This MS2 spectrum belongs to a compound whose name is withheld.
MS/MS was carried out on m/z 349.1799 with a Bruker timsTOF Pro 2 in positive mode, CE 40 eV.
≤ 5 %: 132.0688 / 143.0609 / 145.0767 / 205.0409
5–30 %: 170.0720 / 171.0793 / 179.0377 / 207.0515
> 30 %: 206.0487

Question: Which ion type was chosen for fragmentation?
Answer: [M+H]+
Question: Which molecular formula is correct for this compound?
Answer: C18H25ClN4O
Question: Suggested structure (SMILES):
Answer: Cc1ccc(CNC2CC(C)(C)OC2(C)C)c(-n2cc(Cl)cn2)n1
